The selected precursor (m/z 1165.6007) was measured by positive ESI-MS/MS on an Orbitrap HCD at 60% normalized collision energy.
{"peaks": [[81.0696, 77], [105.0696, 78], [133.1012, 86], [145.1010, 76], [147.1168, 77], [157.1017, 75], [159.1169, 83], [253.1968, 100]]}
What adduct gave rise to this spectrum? [M+H]+. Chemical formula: C56H92O25. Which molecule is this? Glyco-diosgenin. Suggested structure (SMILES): CC1CCC2(OC1)OC1CC3C4CC=C5CC(OCCC(COC6OC(CO)C(OC7OC(CO)C(O)C(O)C7O)C(O)C6O)COC6OC(CO)C(OC7OC(CO)C(O)C(O)C7O)C(O)C6O)CCC5(C)C4CCC3(C)C1C2C.
